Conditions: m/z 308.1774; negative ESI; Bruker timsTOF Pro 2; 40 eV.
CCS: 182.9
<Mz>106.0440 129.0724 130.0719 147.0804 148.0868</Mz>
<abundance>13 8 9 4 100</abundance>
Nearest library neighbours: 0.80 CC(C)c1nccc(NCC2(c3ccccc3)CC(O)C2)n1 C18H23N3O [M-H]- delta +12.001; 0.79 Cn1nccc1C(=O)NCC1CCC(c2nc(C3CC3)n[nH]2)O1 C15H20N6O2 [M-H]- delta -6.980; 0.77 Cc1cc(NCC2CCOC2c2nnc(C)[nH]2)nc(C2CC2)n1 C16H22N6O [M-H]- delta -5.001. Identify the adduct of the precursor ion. [M-H]-. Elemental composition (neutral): C19H23N3O. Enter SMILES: C1CC1c1nc(C)cc(NCC2(c3ccccc3)CC(O)C2)n1. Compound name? (1s,3s)-3-{[(2-cyclopropyl-6-methylpyrimidin-4-yl)amino]methyl}-3-phenylcyclobutan-1-ol.
